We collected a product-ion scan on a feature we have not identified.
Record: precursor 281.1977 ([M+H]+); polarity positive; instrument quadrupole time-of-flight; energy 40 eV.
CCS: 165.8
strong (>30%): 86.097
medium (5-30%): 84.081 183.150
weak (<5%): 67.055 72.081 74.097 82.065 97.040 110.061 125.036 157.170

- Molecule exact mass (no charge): 280.1899
- Precursor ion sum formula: C14H25N4O2+
- Which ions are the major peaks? 183.150 C10H19N2O+, 157.170 C9H21N2+, 110.061 C6H8NO+, 86.097 C5H12N+, 84.081 C5H10N+
- MolecularFormula: C14H24N4O2
- Structure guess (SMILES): CCN(CC)CC1CCN(C(=O)Nc2conc2C)C1
